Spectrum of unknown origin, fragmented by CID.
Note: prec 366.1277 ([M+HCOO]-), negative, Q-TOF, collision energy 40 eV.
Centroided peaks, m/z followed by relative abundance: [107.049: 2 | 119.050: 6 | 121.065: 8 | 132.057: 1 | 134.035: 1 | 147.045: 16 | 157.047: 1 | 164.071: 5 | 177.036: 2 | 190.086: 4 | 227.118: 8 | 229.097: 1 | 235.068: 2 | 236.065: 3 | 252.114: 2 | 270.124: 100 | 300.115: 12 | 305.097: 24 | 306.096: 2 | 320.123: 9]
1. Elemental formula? C16H17F2N3O2
2. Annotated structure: CC(NC(=O)CCc1cccc(OC(F)F)c1)c1cnccn1
